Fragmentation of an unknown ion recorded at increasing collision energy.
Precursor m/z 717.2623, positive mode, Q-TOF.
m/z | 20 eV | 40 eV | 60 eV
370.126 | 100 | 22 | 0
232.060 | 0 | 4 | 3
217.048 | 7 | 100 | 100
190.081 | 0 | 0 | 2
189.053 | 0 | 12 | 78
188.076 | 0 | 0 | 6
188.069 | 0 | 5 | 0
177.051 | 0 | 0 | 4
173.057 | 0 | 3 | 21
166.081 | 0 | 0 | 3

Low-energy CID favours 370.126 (C18H21NNaO6+), whereas high-energy CID favours 217.048 (C10H10NaO4+).
Precursor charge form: [2M+Na]+
Main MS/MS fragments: 370.126 C18H21NNaO6+; 217.048 C10H10NaO4+; 189.053 C9H10NaO3+; 173.057 C9H10NaO2+
Elemental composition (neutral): C18H21NO6
What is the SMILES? CCc1cc(C)c(C(=O)NC(C(=O)O)c2ccc(OC)cc2OC)o1
